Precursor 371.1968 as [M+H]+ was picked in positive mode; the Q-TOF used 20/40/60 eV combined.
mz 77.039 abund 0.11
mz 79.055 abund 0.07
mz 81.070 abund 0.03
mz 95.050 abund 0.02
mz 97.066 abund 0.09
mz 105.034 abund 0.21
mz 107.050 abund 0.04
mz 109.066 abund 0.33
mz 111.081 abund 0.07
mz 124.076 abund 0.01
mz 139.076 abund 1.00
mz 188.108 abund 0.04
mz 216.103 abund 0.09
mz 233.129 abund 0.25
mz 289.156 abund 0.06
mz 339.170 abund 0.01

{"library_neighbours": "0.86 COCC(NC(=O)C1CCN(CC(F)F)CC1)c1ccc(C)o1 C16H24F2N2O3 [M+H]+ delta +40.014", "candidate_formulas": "C21H26N2O4 (+0.7 ppm), C15H31ClN2O6 (+6.6 ppm), C18H36Cl2OS (+8.5 ppm); 61 CHNOPSFCl formulas within 10 ppm", "formula": "C21H26N2O4", "smiles": "COCC(NC(=O)C1CCN(C(=O)c2ccccc2)CC1)c1ccc(C)o1"}
